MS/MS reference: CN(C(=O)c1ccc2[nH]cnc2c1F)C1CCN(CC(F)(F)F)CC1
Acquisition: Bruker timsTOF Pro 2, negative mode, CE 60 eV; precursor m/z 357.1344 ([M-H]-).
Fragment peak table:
115.030 4 C7H3N2-
133.021 20 C7H2FN2-
134.029 100 C7H3FN2-
135.037 78 C7H4FN2-
142.042 13
148.044 8
157.029 5
160.032 8 C8H3FN3-
170.036 8 C9H4N3O-
171.043 7
174.047 4 C9H5FN3-
183.043 7
190.043 7 C9H5FN3O-
192.058 40 C9H7FN3O-
196.051 4
198.068 8 C11H8N3O-
210.067 3 C12H8N3O-
218.073 12 C11H9FN3O-
224.084 3 C13H10N3O-
287.130 7 C15H16FN4O-
Collision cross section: 182.1
